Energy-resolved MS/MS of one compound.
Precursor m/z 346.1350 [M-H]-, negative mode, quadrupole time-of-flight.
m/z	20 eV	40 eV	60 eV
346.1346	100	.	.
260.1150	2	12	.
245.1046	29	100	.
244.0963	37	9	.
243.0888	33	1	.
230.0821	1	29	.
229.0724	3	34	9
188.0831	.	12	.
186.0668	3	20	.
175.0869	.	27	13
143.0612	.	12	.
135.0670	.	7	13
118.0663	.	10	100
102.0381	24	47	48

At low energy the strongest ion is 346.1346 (C16H20N5O2S-), but at high energy 118.0663 (C8H8N-) outgrows it.
Q: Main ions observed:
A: 186.0668 C10H8N3O-; 175.0869 C10H11N2O-; 143.0612 C9H7N2-; 118.0663 C8H8N-
Q: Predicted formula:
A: C16H21N5O2S
Q: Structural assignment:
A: CNC(=O)c1ccc(CN(C)C(=O)Nc2nnc(C(C)C)s2)cc1
